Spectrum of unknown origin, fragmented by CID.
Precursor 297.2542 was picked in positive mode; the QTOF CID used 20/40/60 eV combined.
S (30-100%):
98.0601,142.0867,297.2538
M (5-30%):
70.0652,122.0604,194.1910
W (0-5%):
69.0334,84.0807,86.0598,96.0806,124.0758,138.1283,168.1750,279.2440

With [M+H]+ as the ion type, we get M = 297.2542 - 1.0073 = 296.2469.
The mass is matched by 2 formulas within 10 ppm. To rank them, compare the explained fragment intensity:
C17H32N2O2 +1.8 ppm, 92%
C10H29FN8O +7.0 ppm, 0%
Alternative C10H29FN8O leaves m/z 194.1910 unexplained; C17H32N2O2 annotates it as C13H24N+.
Going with C17H32N2O2 here - most fragments fit it, +1.8 ppm off, RDBE 3.
Formulas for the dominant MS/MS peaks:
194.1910 C13H24N+, loss of C4H9NO2
142.0867 C7H12NO2+, loss of C10H21N
124.0758 C7H10NO+, loss of C10H23NO
122.0604 C7H8NO+, loss of C10H25NO
98.0601 C5H8NO+, loss of C12H25NO
86.0598 C4H8NO+, loss of C13H25NO
84.0807 C5H10N+, loss of C12H23NO2
70.0652 C4H8N+, loss of C13H25NO2; pyrrolinium (proline/pyrrolidine immonium)
Give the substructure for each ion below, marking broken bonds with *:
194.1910 *CC(*)CN1CCCC(C(C)(C)C)CC1
142.0867 *CC(O)CN1CCCC1=O
124.0758 *CC(*)CN1CCCC1=O
122.0604 *CC(*)CN1CCCC1=O
The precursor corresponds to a C17H32N2O2 species with structure CC(C)(C)C1CCCN(CC(O)CN2CCCC2=O)CC1.
